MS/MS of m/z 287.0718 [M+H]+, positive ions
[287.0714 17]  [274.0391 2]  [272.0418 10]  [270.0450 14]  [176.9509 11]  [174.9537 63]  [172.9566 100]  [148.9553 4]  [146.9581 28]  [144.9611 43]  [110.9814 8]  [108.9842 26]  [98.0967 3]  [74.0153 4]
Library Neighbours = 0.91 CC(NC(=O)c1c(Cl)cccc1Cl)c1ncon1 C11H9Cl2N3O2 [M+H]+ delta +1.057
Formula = C13H16Cl2N2O
Precursor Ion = C13H17Cl2N2O+
Smiles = NCC1CCN(C(=O)c2cccc(Cl)c2Cl)CC1
Name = 1-[1-(2,3-dichlorobenzoyl)piperidin-4-yl]methanamine
Instrument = Bruker timsTOF Pro 2
Collision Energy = stepped 20/40/60 eV
Ccs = 161.5
